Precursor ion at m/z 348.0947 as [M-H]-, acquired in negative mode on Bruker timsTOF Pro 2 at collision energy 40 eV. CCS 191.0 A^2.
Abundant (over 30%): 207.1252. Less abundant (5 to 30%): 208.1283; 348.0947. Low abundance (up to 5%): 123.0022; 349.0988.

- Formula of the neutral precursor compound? C15H19N5OS2
- What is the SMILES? c1(-c2nnc(NC(=O)N3CCN4CCCCC4C3)s2)ccsc1
